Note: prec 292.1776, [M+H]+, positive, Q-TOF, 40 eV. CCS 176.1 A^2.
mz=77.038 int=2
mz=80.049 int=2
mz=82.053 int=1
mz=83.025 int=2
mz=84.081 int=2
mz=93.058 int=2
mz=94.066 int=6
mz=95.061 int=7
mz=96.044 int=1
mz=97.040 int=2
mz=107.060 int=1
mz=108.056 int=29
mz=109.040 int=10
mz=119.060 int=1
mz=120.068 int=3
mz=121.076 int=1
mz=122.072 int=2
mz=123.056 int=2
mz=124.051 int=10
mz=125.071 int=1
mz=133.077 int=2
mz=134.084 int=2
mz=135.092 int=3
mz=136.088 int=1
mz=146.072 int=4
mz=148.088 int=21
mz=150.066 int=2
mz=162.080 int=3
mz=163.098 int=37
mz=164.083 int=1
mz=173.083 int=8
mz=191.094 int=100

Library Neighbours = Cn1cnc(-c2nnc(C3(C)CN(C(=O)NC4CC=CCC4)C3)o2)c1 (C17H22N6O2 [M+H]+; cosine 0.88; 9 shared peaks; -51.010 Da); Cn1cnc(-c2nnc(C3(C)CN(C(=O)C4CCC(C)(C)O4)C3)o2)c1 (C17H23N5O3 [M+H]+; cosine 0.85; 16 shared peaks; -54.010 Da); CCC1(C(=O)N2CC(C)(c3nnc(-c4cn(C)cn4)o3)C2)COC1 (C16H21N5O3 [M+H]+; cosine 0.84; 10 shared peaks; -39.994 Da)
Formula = C14H21N5O2
Smiles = CCC(O)CN1CC(C)(c2nnc(-c3cn(C)cn3)o2)C1
